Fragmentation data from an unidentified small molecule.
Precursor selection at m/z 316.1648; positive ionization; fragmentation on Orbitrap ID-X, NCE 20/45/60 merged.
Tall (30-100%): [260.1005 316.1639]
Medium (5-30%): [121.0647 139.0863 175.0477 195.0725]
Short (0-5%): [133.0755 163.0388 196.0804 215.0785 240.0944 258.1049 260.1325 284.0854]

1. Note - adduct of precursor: [M+H]+
2. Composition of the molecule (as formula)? C17H21N3O3
3. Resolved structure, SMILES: COc1ccc(CNC(=O)Cn2cnc(C(C)C)cc2=O)cc1
